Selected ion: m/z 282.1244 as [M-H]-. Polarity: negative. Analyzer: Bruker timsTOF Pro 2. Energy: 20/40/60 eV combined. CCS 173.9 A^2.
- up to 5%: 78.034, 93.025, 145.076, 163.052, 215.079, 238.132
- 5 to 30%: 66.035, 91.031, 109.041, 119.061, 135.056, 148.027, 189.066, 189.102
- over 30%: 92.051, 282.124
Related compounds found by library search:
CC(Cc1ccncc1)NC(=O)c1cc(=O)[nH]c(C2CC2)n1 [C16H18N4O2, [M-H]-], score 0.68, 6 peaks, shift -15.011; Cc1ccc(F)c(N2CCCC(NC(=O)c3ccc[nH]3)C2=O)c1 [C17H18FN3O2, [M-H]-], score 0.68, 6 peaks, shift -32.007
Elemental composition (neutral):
C16H17N3O2
Main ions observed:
189.066 C10H9N2O2-; 109.041 C5H5N2O-; 92.051 C6H6N-
What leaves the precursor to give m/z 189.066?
C6H7N
RDBE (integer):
10
Proposed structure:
CC1CC(NC(=O)c2ccc[nH]2)C(=O)N1c1ccccc1
